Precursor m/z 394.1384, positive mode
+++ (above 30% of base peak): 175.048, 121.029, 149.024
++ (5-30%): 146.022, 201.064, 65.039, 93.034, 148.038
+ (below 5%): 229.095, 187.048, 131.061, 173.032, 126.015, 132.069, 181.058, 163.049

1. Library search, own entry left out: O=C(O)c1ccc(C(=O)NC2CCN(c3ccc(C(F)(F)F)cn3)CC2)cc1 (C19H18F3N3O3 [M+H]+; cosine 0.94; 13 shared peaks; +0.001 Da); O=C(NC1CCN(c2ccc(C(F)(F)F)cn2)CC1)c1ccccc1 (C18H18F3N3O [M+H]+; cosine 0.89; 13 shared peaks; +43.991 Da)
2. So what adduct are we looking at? [M+H]+
3. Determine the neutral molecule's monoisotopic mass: 393.1300
4. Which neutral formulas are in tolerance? C11H25F2N5O4S2 (-1.2 ppm), C19H18F3N3O3 (+2.8 ppm), C16H20ClF4N5 (-8.2 ppm), C19H24FN3OS2 (-8.5 ppm), C17H17F6N3O (+9.0 ppm); 138 CHNOPSFCl formulas within 10 ppm
5. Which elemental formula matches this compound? C19H18F3N3O3
6. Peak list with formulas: 175.048 C7H6F3N2+, 149.024 C8H5O3+, 146.022 C6H3F3N+
7. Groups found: carboxylic acid, amide, benzene ring, pyridine, piperidine, trifluoromethyl
8. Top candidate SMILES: OC(=O)c1cccc(C(=O)NC2CCN(c3ccc(C(F)(F)F)cn3)CC2)c1
9. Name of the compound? 3-({1-[5-(trifluoromethyl)pyridin-2-yl]piperidin-4-yl}carbamoyl)benzoic acid
10. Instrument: Bruker timsTOF Pro 2
11. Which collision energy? 60 eV
12. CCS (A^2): 192.5
